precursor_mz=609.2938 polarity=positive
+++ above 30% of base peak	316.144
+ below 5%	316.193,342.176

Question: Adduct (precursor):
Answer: [2M+Na]+
Question: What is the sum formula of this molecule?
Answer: C18H19N3O
Question: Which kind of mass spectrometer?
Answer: Bruker timsTOF Pro 2
Question: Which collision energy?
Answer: 20/40/60 eV combined
Question: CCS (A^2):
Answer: 221.2
